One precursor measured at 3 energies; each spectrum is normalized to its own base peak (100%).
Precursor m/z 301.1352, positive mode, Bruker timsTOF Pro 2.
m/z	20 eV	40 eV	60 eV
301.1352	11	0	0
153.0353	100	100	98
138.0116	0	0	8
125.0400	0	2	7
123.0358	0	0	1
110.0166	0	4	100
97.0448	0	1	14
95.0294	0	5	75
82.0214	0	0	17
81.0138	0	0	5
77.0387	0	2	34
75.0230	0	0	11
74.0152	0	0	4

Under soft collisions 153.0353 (C8H6FO2+) leads; under hard collisions 110.0166 (C6H3FO+) leads.
ADDUCT: [M+H]+
FRAGMENTS: 153.0353 C8H6FO2+; 110.0166 C6H3FO+; 97.0448 C6H6F+; 95.0294 C6H4F+; 82.0214 C5H3F+; 77.0387 C6H5+; 75.0230 C6H3+
FORMULA: C17H17FN2O2
SMILES: COc1ccc(C(=O)N(Cc2ccccn2)C2CC2)c(F)c1
